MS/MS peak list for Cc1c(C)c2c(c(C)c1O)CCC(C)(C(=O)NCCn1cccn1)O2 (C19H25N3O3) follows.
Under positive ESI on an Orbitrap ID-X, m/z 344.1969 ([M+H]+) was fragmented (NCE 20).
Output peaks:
72.044 0.09 (C3H6NO+)
112.075 0.51 (C6H10NO+)
112.086 0.08 (C5H10N3+)
165.091 0.03 (C10H13O2+)
166.097 0.11 (C8H12N3O+)
179.085 0.06
180.113 0.10 (C9H14N3O+)
191.107 0.13 (C12H15O2+)
205.122 0.90 (C13H17O2+)
206.093 0.21 (C10H12N3O2+)
276.160 1.00 (C16H22NO3+)
344.196 0.45 (C19H26N3O3+)
